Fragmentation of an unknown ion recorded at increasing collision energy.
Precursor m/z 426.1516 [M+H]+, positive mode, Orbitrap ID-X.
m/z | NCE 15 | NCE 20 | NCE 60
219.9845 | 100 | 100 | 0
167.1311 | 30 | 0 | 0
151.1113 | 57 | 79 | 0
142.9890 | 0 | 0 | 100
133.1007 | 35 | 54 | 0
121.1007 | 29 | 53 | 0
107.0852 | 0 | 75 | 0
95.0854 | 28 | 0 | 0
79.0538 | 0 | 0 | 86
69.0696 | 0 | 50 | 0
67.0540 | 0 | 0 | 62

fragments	167.1311 C10H17NO+, 151.1113 C10H15O+, 133.1007 C10H13+, 121.1007 C9H13+, 107.0852 C8H11+, 95.0854 C7H11+, 79.0538 C6H7+, 69.0696 C5H9+
formula	C21H28ClNO4S
smiles	O=S(=O)(c1cc(Cl)ccc1OCC1CCC1)N1CC2(CCOCC2)C1C1CC1
